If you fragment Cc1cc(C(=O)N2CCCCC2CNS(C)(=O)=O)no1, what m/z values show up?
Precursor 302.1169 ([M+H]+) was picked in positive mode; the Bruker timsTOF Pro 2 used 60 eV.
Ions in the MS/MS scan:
mz <- c(77.039, 79.054, 80.050, 81.070, 82.029, 82.065, 84.081, 94.066, 95.060, 96.044, 96.081, 98.096, 110.024, 124.076, 141.103, 207.114)
int <- c(51, 89, 31, 60, 25, 67, 28, 25, 25, 29, 87, 32, 999, 54, 67, 26)
